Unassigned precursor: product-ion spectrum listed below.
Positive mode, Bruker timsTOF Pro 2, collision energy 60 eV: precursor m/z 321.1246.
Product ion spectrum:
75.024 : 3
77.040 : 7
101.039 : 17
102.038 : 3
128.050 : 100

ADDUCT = [M+H]+
FORMULA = C19H16N2O3
SMILES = O=C(O)CCc1ccc(NC(=O)c2nccc3ccccc23)cc1
